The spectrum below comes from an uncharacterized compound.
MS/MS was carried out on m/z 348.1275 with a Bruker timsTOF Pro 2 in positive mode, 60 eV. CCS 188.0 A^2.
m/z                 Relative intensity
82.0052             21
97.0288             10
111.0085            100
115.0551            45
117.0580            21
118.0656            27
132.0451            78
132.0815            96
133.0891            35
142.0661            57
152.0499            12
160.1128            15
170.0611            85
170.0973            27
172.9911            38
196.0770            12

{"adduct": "[M+H]+", "formula": "C18H21NO4S", "smiles": "CC(C)c1ccc2c(c1)CCCN2C(=O)c1ccc(S(C)(=O)=O)o1"}
